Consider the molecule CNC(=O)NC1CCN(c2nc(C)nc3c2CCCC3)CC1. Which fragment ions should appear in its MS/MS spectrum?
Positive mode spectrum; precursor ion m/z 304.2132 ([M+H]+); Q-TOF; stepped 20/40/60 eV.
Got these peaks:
intense: 176.119	273.172	304.215
moderate: 135.092	230.166	247.192
faint: 149.107	202.134
Collision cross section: 177.2
